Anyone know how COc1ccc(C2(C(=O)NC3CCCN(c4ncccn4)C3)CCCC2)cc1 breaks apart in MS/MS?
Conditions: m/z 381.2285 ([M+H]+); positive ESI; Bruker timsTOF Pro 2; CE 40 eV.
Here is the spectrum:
intense [> 30 %]: 121.0654 / 175.1124 | moderate [5–30 %]: 162.1032
CCS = 186.3
